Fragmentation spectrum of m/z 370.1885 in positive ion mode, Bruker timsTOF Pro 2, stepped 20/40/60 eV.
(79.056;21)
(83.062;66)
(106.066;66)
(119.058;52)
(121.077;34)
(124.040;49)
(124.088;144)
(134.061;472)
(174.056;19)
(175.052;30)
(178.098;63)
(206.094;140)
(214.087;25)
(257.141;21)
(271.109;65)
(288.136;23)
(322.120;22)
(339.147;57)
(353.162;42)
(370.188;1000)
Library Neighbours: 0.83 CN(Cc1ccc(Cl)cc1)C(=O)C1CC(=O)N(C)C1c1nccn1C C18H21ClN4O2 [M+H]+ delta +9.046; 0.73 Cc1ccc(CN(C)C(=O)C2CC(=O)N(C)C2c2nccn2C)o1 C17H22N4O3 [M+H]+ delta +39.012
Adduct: [M+H]+
Candidate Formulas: C19H23N5O3 (+3.1 ppm), C17H25F2N5S (+3.7 ppm), C19H31NO2S2 (+4.3 ppm), C15H27F3N3O2P (+5.2 ppm), C16H27N5O3S (-6.1 ppm); 51 CHNOPSFCl formulas within 10 ppm
Formula: C19H23N5O3
Groups: amide, lactam, benzene ring, imidazole
Smiles: c1(CN(C)C(=O)C2CC(=O)N(C)C2c2nccn2C)cccc(C(N)=O)c1
